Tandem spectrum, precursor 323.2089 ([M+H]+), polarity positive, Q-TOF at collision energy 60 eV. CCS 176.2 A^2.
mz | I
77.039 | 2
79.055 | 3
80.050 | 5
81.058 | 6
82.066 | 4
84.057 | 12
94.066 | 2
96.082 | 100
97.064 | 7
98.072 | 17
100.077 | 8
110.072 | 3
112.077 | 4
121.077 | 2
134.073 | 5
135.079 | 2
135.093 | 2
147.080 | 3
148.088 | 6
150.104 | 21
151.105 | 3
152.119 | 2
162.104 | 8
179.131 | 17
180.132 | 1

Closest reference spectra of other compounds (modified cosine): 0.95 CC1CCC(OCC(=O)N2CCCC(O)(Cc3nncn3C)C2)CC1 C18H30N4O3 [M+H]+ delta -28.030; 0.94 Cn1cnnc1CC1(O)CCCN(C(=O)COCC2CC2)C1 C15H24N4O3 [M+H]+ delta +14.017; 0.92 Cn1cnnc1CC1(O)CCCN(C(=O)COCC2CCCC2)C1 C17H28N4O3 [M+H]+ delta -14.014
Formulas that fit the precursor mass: C16H26N4O3 (+3.5 ppm), C11H27ClN8O (+6.2 ppm), C16H29ClF2N2 (+9.0 ppm); 18 CHNOPSFCl formulas within 10 ppm
What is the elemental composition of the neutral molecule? C16H26N4O3
PRECURSOR_FORMULA: C16H27N4O3+
Major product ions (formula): 179.131 C9H15N4+; 150.104 C8H12N3+; 98.072 C4H8N3+; 96.082 C6H10N+; 84.057 C3H6N3+
Structure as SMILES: C(OC1CCCC1)C(=O)N1CCCC(O)(Cc2nncn2C)C1
